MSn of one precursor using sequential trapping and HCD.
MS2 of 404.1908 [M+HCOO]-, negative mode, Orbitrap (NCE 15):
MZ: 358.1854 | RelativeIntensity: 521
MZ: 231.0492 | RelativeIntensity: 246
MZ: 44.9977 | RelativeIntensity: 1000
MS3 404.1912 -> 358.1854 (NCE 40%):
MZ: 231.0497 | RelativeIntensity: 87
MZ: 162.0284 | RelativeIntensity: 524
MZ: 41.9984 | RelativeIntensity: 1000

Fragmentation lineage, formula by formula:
C17H25F3N5O3- -(CH2O2)-> C16H23F3N5O-
Elemental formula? C16H24F3N5O. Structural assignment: C(=O)(NCCNc1nccc(C(F)(F)F)n1)N1CCCC(C)(C)CC1. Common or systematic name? 4,4-dimethyl-N-(2-{[4-(trifluoromethyl)pyrimidin-2-yl]amino}ethyl)azepane-1-carboxamide.
